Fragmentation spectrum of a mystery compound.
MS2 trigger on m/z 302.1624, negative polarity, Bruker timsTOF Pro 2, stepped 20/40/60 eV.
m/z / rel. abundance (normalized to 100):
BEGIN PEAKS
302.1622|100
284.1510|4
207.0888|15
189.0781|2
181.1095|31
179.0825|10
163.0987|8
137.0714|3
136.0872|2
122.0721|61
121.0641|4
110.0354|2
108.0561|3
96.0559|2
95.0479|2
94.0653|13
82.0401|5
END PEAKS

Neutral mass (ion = [M-H]-): 302.1624 + 1.0073 = 303.1697 Da.
14 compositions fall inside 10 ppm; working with C15H21N5O2 (+0.5 ppm; RDBE 8).
Subformula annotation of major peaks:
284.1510 C15H18N5O-, loss of water (H2O)
207.0888 C9H11N4O2-, loss of C6H9N
181.1095 C8H13N4O-, loss of C7H7NO
179.0825 C9H11N2O2-, loss of C6H9N3
163.0987 C8H11N4-, loss of C7H9NO2
122.0721 C6H8N3-, loss of C9H12N2O2
94.0653 C6H8N-, loss of C9H12N4O2
82.0401 C3H4N3-, loss of C12H16N2O2
Annotated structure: 3,5-dimethyl-N-{[(2R,5S)-5-(3-methyl-1H-1,2,4-triazol-5-yl)oxolan-2-yl]methyl}-1H-pyrrole-2-carboxamide (C15H21N5O2), Cc1cc(C)c(C(=O)NCC2CCC(c3n[nH]c(C)n3)O2)[nH]1
